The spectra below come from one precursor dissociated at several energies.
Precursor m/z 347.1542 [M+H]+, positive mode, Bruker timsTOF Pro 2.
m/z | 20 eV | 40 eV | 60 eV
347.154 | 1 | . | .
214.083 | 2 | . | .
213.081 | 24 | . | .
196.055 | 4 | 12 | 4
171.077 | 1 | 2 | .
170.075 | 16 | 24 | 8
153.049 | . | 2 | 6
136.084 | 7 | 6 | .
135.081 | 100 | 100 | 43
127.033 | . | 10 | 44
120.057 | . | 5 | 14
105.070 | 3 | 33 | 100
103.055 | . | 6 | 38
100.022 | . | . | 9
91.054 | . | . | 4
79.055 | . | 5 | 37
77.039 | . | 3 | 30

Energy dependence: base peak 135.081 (C9H11O+) at low CE -> 105.070 (C8H9+) at high CE.
Question: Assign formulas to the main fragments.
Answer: 213.081 C8H13N4OS+, 196.055 C8H10N3OS+, 170.075 C7H12N3S+, 135.081 C9H11O+, 127.033 C5H7N2S+, 105.070 C8H9+, 103.055 C8H7+, 79.055 C6H7+
Question: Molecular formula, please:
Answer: C17H22N4O2S
Question: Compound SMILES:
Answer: COc1ccccc1C(C)NC(=O)N1CCN(c2nccs2)CC1
